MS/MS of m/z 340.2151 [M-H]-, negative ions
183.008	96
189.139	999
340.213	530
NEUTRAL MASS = 341.2216
CANDIDATE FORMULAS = C11H29ClFN9 (+1.5 ppm), C19H27N5O (+2.4 ppm), C15H32FNO6 (+3.0 ppm), C18H31NO5 (+6.3 ppm), C12H32N5O4P (+9.3 ppm); 17 CHNOPSFCl formulas within 10 ppm
FORMULA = C19H27N5O
FRAGMENTS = 189.139 C12H17N2-
SMILES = CCc1nn(C)cc1NC(=O)N1CCN(c2cc(C)ccc2C)CC1
INSTRUMENT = Bruker timsTOF Pro 2
COLLISION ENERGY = 20/40 eV combined
CCS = 197.8
